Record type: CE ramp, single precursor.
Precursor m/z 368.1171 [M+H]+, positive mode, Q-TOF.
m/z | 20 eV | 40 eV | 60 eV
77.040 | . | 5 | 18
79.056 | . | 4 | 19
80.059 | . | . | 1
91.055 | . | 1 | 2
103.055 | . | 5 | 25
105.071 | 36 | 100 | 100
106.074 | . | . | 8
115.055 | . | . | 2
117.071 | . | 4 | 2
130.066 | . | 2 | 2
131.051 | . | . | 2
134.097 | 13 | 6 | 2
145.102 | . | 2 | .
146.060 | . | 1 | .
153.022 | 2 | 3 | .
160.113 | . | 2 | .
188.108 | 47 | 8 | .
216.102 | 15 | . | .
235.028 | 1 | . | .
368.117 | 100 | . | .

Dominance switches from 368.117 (C20H19ClN3O2+) to 105.071 (C8H9+) across the collision energy range.
- Note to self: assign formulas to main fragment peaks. 188.108 C12H14NO+, 134.097 C9H12N+, 105.071 C8H9+, 103.055 C8H7+, 79.056 C6H7+, 77.040 C6H5+
- Molecular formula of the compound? C20H18ClN3O2
- Best-matching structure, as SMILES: O=C1CC(c2nc(-c3ccccc3Cl)no2)CN1CCc1ccccc1
- Molecule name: 4-[3-(2-chlorophenyl)-1,2,4-oxadiazol-5-yl]-1-(2-phenylethyl)pyrrolidin-2-one
